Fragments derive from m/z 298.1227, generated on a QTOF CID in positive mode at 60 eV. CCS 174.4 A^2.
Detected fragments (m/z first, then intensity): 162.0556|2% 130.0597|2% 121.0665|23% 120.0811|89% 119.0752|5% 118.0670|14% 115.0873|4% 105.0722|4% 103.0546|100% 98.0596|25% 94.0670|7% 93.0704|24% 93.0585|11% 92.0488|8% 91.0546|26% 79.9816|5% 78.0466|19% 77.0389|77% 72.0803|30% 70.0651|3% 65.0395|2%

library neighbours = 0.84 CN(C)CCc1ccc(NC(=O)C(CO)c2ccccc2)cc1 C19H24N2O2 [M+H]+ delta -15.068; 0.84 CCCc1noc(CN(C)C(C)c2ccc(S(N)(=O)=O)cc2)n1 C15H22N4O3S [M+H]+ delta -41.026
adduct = [M+H]+
formula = C13H19N3O3S
fragments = 120.0811 C8H10N+; 103.0546 C8H7+; 98.0596 C5H8NO+; 91.0546 C7H7+; 79.9816 H2NO2S+; 78.0466 C6H6+; 77.0389 C6H5+; 72.0803 C4H10N+
smiles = c1cc(C(C)NC(=O)N2CCCC2)ccc1S(N)(=O)=O
